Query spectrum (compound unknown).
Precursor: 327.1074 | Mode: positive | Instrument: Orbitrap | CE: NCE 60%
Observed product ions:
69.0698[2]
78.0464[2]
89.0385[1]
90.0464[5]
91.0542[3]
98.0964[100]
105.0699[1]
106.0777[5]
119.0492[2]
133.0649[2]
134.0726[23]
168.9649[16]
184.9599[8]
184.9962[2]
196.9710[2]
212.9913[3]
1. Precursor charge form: [M+H]+
2. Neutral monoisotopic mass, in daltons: 326.0994
3. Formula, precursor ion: C15H24BrN2O+
4. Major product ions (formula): 184.9599 C7H6BrO+; 168.9649 C7H6Br+; 134.0726 C9H10O+; 106.0777 C8H10+; 98.0964 C6H12N+; 90.0464 C7H6+
5. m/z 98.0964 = C6H12N+
6. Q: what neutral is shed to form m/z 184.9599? C8H18N2
7. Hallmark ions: 91.0542 = benzyl/tropylium
8. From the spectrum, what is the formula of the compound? C15H23BrN2O
9. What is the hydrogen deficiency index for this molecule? 5
10. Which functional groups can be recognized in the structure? secondary amine; benzene ring; piperidine; aryl bromide
11. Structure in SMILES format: CCOc1ccc(Br)cc1CNCC1CCNCC1
12. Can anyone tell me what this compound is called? N-(5-bromo-2-ethoxybenzyl)-N-(4-piperidinylmethyl)amine
